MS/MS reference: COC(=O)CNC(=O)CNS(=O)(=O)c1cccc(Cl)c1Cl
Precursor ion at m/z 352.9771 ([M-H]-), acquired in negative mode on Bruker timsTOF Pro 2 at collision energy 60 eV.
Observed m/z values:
77.965[1.00] = NO2S-; 111.019[0.06] = C4H3N2O2-;
113.036[0.08] = C4H5N2O2-; 159.972[0.24];
187.962[0.03]; 223.936[0.04] = C6H4Cl2NO2S-
CCS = 181.3
